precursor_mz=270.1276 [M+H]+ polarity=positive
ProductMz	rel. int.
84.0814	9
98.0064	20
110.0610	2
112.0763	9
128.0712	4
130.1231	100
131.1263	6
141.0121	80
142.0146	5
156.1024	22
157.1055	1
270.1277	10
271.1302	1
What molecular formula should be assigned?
C12H19N3O2S
Identify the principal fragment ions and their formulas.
156.1024 C8H14NO2+, 141.0121 C5H5N2OS+, 130.1231 C7H16NO+, 112.0763 C6H10NO+, 98.0064 C4H4NS+
Anyone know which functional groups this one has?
urea; pyrrolidine; thiazole
Identity:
3-(ethoxymethyl)-N-[(1,3-thiazol-2-yl)methyl]pyrrolidine-1-carboxamide
Which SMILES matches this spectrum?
s1ccnc1CNC(=O)N1CCC(COCC)C1
Instrument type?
Bruker timsTOF Pro 2
CE:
20 eV
Collision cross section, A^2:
162.9
